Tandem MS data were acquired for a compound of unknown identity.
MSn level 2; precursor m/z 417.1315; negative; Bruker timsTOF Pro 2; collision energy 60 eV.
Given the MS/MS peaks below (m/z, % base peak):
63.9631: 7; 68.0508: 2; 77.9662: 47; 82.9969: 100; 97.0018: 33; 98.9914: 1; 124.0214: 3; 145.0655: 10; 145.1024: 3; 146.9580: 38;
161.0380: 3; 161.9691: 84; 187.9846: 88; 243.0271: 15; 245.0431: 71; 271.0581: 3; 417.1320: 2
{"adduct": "[M-H]-", "formula": "C21H26N2O3S2", "smiles": "Cc1cc(C)cc(C2(C(=O)N3CCC(NS(=O)(=O)c4cccs4)CC3)CC2)c1", "name": "N-{1-[1-(3,5-dimethylphenyl)cyclopropanecarbonyl]piperidin-4-yl}thiophene-2-sulfonamide"}
